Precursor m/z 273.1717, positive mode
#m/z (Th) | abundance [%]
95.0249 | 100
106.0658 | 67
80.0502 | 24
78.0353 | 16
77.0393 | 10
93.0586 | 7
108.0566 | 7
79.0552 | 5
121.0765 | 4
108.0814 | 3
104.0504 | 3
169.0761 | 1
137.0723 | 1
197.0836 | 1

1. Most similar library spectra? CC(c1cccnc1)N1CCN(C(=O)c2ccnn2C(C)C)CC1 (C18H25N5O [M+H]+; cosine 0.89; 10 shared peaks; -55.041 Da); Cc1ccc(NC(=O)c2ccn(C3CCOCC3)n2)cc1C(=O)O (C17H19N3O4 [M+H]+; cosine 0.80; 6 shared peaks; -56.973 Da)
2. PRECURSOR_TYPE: [M+H]+
3. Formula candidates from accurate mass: C12H21FN4O2 (-1.6 ppm), C15H20N4O (+2.6 ppm), C14H25ClN2O (-4.1 ppm), C15H28S2 (+4.3 ppm); 11 CHNOPSFCl formulas within 10 ppm
4. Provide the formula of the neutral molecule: C15H20N4O
5. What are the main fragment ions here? 106.0658 C7H8N+, 95.0249 C4H3N2O+, 80.0502 C5H6N+
6. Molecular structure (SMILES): CC(c1cccnc1)N(C)C(=O)c1ccnn1C(C)C
7. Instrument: Bruker timsTOF Pro 2
8. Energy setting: 60 eV
9. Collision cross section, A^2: 169.9
